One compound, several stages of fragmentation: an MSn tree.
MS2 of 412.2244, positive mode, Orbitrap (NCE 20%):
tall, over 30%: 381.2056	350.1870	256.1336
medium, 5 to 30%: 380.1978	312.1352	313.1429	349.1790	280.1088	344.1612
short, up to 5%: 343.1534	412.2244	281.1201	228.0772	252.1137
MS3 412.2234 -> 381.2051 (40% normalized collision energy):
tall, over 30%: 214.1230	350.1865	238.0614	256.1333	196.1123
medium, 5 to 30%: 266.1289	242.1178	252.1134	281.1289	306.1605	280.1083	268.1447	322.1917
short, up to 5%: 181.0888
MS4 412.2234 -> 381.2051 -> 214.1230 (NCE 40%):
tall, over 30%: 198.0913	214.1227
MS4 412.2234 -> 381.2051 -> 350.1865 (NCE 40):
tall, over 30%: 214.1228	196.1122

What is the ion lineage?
C23H30N3O4+ -(CH3O)-> C22H27N3O3+ -(C8H11N2O2)-> C14H16NO+
C23H30N3O4+ -(CH3O)-> C22H27N3O3+ -(CH3O)-> C21H24N3O2+
Give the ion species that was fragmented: [M+H]+
What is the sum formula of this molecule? C23H29N3O4
Compound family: Indoles and derivatives / Pyridoindoles
SMILES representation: C=CC(C)(C)C12C=C(OC)C(=O)N3C(C(C)C)C(=O)NC31N(OC)c1ccccc12
